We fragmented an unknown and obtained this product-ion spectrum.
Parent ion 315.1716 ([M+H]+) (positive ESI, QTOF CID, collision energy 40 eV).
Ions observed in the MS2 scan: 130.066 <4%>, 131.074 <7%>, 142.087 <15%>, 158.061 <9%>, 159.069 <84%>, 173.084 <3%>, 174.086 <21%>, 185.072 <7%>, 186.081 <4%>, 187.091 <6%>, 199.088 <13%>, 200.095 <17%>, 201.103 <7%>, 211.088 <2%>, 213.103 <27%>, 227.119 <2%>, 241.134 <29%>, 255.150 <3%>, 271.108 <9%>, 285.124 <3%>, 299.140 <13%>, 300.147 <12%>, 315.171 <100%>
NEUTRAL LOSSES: CH3 (a methyl radical) to 300.147, C3H6O2 (C3H6O2 (methyl acetate or propionic acid)) to 241.134
FORMULA: C18H22N2O3
GROUPS: carboxylic acid, methoxy, aniline nitrogen, benzene ring, pyridine, piperidine
SMILES: c1cc(OC)c2ncc(C)c(N3CCC(CC(=O)O)CC3)c2c1
